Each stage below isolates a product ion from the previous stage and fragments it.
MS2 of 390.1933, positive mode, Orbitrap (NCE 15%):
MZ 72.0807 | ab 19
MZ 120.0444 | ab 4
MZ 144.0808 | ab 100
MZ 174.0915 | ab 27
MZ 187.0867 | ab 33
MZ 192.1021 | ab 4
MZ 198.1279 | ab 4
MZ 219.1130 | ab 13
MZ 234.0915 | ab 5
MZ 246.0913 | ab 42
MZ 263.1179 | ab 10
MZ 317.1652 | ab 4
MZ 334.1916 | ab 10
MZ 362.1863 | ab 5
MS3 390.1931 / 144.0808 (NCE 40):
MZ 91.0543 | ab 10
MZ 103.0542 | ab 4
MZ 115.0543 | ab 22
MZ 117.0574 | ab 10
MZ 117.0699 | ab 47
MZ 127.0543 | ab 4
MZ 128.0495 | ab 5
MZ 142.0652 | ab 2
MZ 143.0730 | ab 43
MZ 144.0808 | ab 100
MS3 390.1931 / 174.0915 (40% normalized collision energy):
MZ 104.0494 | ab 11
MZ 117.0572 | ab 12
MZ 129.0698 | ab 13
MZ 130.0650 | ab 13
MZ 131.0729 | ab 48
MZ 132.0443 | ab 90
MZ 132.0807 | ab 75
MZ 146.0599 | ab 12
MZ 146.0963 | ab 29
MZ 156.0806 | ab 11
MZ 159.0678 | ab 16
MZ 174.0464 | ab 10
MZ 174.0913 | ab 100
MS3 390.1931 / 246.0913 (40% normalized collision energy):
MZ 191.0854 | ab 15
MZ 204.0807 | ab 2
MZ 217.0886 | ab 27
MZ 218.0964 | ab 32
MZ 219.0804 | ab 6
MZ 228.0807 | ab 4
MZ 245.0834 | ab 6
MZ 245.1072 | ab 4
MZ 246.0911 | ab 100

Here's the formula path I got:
C22H24N5O2+, minus C12H14N4O2 gives C10H10N+
1. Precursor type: [M+H]+
2. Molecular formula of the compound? C22H23N5O2
3. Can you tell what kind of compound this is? Organoheterocyclic compounds / Benzo-1,2,3-triazines
4. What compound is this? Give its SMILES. CC(C)C(C(=O)NCCc1c[nH]c2ccccc12)n1nnc2ccccc2c1=O
5. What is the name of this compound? EiM07-17983
